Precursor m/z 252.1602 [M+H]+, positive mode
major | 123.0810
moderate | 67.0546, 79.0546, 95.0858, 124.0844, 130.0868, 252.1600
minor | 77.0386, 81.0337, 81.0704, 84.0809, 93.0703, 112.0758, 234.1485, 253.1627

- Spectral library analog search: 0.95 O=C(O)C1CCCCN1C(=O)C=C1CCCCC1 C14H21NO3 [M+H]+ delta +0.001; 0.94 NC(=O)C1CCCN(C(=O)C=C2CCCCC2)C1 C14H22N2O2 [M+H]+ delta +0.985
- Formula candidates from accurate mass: C7H21N7OS (+0.4 ppm), C14H21NO3 (+3.1 ppm), C12H23F2NS (+4.0 ppm), C9H22ClN5O (+6.5 ppm); 8 CHNOPSFCl formulas within 10 ppm
- What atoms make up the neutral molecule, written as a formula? C14H21NO3
- Enter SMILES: O=C(O)C1CCCN(C(=O)C=C2CCCCC2)C1
- Which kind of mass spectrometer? Bruker timsTOF Pro 2
- Energy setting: 20/40/60 eV combined
- CCS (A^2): 158.3
